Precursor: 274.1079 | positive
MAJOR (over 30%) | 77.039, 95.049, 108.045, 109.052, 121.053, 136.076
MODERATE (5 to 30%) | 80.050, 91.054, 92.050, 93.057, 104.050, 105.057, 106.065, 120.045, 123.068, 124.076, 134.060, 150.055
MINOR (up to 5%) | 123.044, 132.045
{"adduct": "[M+H]+", "neutral_mass": "273.1001", "formula": "C15H15NO4", "fragments": "121.053 C7H7NO+; 109.052 C6H7NO+; 108.045 C6H6NO+; 95.049 C6H7O+; 77.039 C6H5+", "rdbe": "9", "smiles": "c1ccc(OC)c(NC(=O)COc2ccccc2O)c1", "instrument": "Bruker timsTOF Pro 2", "collision_energy": "40 eV", "ccs": "160.0"}
